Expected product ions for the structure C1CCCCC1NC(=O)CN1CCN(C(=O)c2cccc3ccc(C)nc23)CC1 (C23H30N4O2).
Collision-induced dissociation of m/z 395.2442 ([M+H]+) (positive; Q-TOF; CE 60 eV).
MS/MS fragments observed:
strong (>30%): 115.055 142.066 [C10H8N+] 170.061 [C11H8NO+]
weak (<5%): 169.077 [C11H9N2+]
Collision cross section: 196.5
